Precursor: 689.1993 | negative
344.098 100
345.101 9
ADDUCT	[2M-H]-
NEUTRAL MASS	345.1035
FORMULA	C18H19NO4S
INSTRUMENT	Bruker timsTOF Pro 2
COLLISION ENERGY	20 eV
CCS	244.1
